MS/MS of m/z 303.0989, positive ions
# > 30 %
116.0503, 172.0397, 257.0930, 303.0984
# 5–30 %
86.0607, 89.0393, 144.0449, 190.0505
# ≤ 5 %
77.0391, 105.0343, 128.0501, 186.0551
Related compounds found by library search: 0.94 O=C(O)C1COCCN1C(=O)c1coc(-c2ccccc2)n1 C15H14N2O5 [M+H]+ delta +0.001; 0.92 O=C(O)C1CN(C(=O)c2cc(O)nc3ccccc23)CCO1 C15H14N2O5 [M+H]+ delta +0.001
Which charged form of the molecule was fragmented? [M+H]+
Neutral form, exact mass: 302.0903
MolecularFormula: C15H14N2O5
Ion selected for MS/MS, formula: C15H15N2O5+
Groups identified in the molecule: carboxylic acid, amide, benzene ring, morpholine
Translate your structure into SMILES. O=C(O)C1CN(C(=O)c2coc(-c3ccccc3)n2)CCO1
Compound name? 4-(2-phenyl-1,3-oxazole-4-carbonyl)morpholine-2-carboxylic acid
Instrument: Bruker timsTOF Pro 2
Collision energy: stepped 20/40/60 eV
